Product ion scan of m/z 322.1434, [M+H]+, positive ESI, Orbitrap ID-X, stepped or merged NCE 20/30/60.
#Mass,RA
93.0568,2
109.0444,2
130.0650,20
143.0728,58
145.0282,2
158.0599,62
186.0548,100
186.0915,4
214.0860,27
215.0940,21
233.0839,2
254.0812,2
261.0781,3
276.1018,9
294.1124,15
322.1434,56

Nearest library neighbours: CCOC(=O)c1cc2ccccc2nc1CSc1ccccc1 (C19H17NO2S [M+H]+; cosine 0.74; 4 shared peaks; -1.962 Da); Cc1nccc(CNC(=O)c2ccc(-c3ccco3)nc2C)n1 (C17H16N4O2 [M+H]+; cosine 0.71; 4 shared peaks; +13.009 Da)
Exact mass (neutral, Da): 321.1365
Formula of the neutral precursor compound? C20H19NO3
Key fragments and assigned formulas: 186.0548 C11H8NO2+; 158.0599 C10H8NO+; 143.0728 C10H9N+
What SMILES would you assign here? CCOC(=O)c1cc2ccccc2nc1COc1ccccc1C
